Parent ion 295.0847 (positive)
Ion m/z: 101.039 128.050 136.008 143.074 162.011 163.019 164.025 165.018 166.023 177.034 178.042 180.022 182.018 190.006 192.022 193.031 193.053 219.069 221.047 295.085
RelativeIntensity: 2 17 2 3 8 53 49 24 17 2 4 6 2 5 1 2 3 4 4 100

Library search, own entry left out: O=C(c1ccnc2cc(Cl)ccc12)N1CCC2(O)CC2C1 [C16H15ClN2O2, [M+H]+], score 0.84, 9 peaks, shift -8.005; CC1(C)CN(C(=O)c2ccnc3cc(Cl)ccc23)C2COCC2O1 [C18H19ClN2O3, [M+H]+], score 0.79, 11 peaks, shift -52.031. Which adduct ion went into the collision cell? [M+H]+. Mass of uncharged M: 294.0771. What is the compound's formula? C14H15ClN2O3. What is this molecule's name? 7-chloro-N-[(2S)-2,3-dihydroxypropyl]-N-methylquinoline-4-carboxamide. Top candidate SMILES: C(O)C(O)CN(C)C(=O)c1ccnc2cc(Cl)ccc12. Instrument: Bruker timsTOF Pro 2. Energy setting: 20/40/60 eV combined. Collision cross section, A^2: 167.1.
